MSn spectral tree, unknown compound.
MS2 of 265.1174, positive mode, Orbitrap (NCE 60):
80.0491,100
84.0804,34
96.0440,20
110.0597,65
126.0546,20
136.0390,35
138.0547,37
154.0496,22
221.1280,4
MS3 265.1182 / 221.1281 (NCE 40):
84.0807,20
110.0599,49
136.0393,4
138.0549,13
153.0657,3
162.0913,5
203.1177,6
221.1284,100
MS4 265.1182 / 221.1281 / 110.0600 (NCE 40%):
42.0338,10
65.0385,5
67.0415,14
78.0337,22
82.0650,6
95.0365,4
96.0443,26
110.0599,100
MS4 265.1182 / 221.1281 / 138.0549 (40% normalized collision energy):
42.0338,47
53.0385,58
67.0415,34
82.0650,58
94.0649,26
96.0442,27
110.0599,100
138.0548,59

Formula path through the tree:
C13H17N2O4+, minus CO2 gives C12H17N2O2+, minus C6H9NO gives C6H8NO+
C13H17N2O4+, minus CO2 gives C12H17N2O2+, minus C5H9N gives C7H8NO2+
ADDUCT: [M+H]+
FORMULA: C13H16N2O4
SMILES: Cn1ccc(C(=O)N2CCCCC2C(=O)O)cc1=O
